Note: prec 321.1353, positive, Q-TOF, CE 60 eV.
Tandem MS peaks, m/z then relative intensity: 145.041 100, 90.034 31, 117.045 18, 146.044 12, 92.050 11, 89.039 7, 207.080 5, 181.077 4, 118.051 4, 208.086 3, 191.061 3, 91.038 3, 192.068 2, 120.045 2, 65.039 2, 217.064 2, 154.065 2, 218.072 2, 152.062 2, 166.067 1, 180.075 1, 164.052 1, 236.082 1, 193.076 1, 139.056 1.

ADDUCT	[M+H]+
FORMULA	C18H16N4O2
SMILES	O=C(Nc1cccc(C(=O)NC2CC2)c1)c1n[nH]c2ccccc12
